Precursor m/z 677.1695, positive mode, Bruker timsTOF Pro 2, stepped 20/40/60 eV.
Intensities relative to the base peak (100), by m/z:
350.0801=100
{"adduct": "[2M+Na]+", "formula": "C18H14FNO4", "fragments": "350.0801 C18H14FNNaO4+"}
